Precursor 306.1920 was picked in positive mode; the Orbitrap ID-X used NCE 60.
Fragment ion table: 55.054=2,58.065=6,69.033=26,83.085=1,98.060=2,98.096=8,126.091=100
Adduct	[M+H]+
Formula	C15H23N5O2
Smiles	CCC(C(=O)N1CC(n2nc(C)nc2C)C1)N1CCCC1=O
